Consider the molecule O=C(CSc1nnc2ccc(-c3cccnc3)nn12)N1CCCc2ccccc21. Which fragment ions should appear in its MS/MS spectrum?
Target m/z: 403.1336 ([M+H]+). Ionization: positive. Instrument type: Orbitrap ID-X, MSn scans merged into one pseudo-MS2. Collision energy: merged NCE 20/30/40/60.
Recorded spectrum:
**INTENSE, > 30 %** 78.034 [C5H4N+], 198.077 [C10H8N5+], 242.049 [C11H8N5S+], 270.044 [C12H8N5OS+]
**MODERATE, 5–30 %** 51.023, 79.042 [C5H5N+], 82.995, 156.055, 183.066, 184.074, 187.032, 403.133 [C21H19N6OS+]
**FAINT, ≤ 5 %** 110.006 [C5H4NS+], 116.049 [C8H6N+], 118.065 [C8H8N+], 136.021 [C7H6NS+], 142.052, 157.063, 170.071, 215.039
